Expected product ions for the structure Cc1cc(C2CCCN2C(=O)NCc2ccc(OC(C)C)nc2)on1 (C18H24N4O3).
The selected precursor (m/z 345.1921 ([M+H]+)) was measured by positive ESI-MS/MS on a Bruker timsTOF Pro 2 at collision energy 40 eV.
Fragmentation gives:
# high (30-100%)
70.0652 [C4H8N+], 108.0447 [C6H6NO+], 112.0762 [C6H10NO+], 124.0761 [C7H10NO+], 151.0507 [C7H7N2O2+], 153.1027 [C8H13N2O+], 179.0821 [C9H11N2O2+], 196.1088 [C9H14N3O2+]
# mid (5-30%)
96.0445 [C5H6NO+], 113.0728 [C5H9N2O+], 136.0762 [C8H10NO+], 155.0819
Collision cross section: 178.7
